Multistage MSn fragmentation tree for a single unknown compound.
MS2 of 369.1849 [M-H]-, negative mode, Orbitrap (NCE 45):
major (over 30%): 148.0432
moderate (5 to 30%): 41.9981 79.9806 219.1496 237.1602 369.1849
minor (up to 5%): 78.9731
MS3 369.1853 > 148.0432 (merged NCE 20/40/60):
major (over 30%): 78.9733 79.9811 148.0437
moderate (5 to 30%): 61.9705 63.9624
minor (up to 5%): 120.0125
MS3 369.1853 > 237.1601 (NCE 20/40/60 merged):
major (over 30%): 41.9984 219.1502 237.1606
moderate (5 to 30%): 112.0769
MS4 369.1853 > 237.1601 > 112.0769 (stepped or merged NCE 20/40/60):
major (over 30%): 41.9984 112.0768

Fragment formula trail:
C18H29N2O4S- -(C13H19NO2)-> C5H10NO2S-
C18H29N2O4S- -(C5H8O2S)-> C13H21N2O2- -(C7H11NO)-> C6H10NO-
- What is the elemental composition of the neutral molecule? C18H30N2O4S
- Putative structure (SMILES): C1CC(CS(=O)(=O)NC(=O)C2CCC(NC(=O)C3CCCC3)CC2)C1
